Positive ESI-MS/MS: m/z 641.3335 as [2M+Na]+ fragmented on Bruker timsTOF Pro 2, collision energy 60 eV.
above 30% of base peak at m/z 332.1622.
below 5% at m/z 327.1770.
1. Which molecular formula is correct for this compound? C20H23NO2
2. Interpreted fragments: 332.1622 C20H23NNaO2+
3. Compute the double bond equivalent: 10
